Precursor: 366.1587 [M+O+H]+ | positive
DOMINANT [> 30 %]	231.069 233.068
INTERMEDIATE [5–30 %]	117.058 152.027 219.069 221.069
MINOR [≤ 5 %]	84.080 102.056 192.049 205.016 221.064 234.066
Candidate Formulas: C15H25ClFN3O3 (-1.0 ppm), C18H24ClN3O2 (+2.3 ppm), C11H18F3N9O (-6.1 ppm); 53 CHNOPSFCl formulas within 10 ppm
Formula: C18H24ClN3O2
Groups: alcohol, tertiary amine, benzene ring, pyrrolidine, imidazole, aryl chloride
Smiles: CCOCC(O)CN1CCCC1c1nc(-c2ccc(Cl)cc2)c[nH]1
Name: 1-{2-[4-(4-chlorophenyl)-1H-imidazol-2-yl]pyrrolidin-1-yl}-3-ethoxypropan-2-ol
Instrument: Bruker timsTOF Pro 2
Collision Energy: 40 eV
Ccs: 193.0
